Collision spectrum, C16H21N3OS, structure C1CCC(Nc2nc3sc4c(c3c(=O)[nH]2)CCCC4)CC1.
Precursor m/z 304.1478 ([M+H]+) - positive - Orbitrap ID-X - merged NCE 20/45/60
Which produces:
high [over 30%]: 222.0694 [C10H12N3OS+],304.1479 [C16H22N3OS+] | mid [5 to 30%]: 55.0540 [C4H7+],83.0852 [C6H11+],180.0475,205.0428 [C10H9N2OS+] | low [up to 5%]: 204.0586 [C10H10N3S+]
